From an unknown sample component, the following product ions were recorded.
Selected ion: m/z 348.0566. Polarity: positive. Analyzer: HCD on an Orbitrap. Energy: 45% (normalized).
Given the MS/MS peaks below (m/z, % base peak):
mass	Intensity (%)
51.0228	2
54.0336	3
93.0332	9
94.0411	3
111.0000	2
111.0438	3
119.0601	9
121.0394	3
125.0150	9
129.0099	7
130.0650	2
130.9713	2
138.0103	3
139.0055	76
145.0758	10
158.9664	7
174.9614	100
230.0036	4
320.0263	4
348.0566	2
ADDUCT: [M+H]+
FORMULA: C16H14ClN3O2S
SMILES: O=S(=O)(c1ccccc1Cl)N1CC(n2cnc3ccccc32)C1
